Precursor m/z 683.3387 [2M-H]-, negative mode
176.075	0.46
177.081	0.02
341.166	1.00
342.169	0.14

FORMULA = C15H26N4O3S
PRECURSOR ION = C30H51N8O6S2-
FRAGMENTS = 341.166 C15H25N4O3S-, 176.075 C7H14NO2S-
SMILES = CC(C)c1nn(C)cc1NC(=O)N1CCC(C)(C)S(=O)(=O)CC1
INSTRUMENT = Bruker timsTOF Pro 2
COLLISION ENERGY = stepped 20/40/60 eV
CCS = 255.6
